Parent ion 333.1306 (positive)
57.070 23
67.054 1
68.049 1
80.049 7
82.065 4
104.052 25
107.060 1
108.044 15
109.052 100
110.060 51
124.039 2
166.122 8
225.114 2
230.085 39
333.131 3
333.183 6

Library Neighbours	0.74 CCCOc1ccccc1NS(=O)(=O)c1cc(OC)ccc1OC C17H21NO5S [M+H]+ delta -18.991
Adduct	[M+H]+
Neutral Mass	332.1228
Candidate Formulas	C14H24N2O3S2 (+1.5 ppm), C8H22Cl2N8O2 (-2.9 ppm), C7H13F5N10 (-3.5 ppm), C9H25ClN6OS2 (+4.0 ppm), C15H17FN6S (+4.2 ppm); 38 CHNOPSFCl formulas within 5 ppm
Formula	C14H24N2O3S2
Fragments	230.085 C10H16NO3S+; 166.122 C10H16NO+; 110.060 C6H8NO+; 109.052 C6H7NO+; 108.044 C6H6NO+; 104.052 C4H10NS+; 80.049 C5H6N+; 57.070 C4H9+
Diagnostic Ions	57.070 = butyl cation
Smiles	CC(C)CS(=O)(=O)NCC(c1ccoc1)N1CCSCC1
Instrument	Orbitrap ID-X
Collision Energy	30% (normalized)
